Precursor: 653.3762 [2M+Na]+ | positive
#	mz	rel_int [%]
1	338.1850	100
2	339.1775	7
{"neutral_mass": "315.1947", "formula": "C18H25N3O2", "fragments": "338.1850 C18H25N3NaO2+", "instrument": "Bruker timsTOF Pro 2", "collision_energy": "20 eV", "ccs": "258.9"}
